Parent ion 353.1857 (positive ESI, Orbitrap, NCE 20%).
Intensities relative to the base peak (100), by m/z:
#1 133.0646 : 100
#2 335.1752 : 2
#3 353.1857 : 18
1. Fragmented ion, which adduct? [M+H]+
2. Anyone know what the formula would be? C21H24N2O3
3. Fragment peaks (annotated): 133.0646 C9H9O+
4. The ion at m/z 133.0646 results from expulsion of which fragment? C12H16N2O2
5. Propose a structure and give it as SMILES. COc1ccc(N2CC(CNC(=O)c3ccc(C)c(C)c3)CC2=O)cc1
